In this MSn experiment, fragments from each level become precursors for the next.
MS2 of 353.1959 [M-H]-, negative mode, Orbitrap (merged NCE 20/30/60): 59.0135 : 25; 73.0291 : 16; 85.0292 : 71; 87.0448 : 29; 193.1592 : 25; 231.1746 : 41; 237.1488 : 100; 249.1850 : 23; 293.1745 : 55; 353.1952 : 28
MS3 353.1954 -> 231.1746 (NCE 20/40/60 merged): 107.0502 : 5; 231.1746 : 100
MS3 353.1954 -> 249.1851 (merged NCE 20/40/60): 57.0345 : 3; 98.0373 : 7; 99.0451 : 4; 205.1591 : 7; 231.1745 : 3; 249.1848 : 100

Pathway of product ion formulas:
C19H29O6- -(C3H6O5)-> C16H23O-
C19H29O6- -(C3H4O4)-> C16H25O2-
{"formula": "C19H30O6", "class": "Dicarboxylic acids and derivatives", "smiles": "CC(=O)OC1C(O)C(C)(O)C(C=CC(=O)O)C2(C)CCCC(C)(C)C12"}
